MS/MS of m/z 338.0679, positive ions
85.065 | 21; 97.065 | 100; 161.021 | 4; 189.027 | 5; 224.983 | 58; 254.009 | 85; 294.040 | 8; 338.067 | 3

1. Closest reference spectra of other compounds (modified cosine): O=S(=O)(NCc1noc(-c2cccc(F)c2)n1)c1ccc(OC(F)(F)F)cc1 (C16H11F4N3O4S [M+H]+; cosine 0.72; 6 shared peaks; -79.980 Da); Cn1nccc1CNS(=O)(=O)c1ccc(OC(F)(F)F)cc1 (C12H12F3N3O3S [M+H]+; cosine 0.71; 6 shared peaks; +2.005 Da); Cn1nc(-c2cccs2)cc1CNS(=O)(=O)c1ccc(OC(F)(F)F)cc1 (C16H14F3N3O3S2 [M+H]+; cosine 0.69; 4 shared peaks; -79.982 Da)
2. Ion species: [M+H-H2O]+
3. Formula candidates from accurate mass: C18H17Cl2F2N (+1.6 ppm), C13H16F3NO5S (+3.0 ppm), C11H13F4N5O2S (-4.0 ppm), C12H16ClF2N3O5 (-9.8 ppm); 111 CHNOPSFCl formulas within 10 ppm
4. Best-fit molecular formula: C13H16F3NO5S
5. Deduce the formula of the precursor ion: C13H15F3NO4S+
6. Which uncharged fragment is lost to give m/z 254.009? C5H8O
7. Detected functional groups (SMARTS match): alcohol, sulfonamide, benzene ring, trifluoromethyl
8. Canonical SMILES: CC1OCCC1(O)CNS(=O)(=O)c1cccc(OC(F)(F)F)c1
9. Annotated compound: N-[(3-hydroxy-2-methyloxolan-3-yl)methyl]-3-(trifluoromethoxy)benzene-1-sulfonamide
10. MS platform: Bruker timsTOF Pro 2
11. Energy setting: 20 eV
12. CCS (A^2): 168.5
